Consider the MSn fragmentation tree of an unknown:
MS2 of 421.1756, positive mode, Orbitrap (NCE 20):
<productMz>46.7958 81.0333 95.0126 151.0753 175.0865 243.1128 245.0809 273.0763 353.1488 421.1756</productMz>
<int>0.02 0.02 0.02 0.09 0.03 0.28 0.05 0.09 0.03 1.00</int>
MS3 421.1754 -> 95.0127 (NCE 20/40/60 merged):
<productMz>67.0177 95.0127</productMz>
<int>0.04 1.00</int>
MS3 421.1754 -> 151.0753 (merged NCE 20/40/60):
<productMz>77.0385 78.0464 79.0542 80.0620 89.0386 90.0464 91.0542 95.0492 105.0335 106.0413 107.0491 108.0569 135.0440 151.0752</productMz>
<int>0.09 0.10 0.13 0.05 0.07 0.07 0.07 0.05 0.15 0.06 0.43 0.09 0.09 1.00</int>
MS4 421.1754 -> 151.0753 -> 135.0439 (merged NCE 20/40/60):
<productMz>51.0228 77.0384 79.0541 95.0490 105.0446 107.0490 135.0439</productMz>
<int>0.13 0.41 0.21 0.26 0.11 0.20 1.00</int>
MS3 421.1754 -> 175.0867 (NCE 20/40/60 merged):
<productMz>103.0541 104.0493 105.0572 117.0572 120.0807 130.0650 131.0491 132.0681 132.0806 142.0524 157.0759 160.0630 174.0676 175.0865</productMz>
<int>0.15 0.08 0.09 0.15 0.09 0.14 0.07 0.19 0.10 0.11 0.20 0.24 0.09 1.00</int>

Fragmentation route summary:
C24H25N2O5+ -(C19H22N2O3)-> C5H3O2+
C24H25N2O5+ -(C15H14N2O3)-> C9H11O2+ -(CH4)-> C8H7O2+
C24H25N2O5+ -(C14H14O4)-> C10H11N2O+
In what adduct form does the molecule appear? [M+H]+. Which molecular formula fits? C24H24N2O5. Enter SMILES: COc1ccc(CC(=O)Nc2ccc3c(c2)CN(C(=O)c2ccco2)CC3)cc1OC.
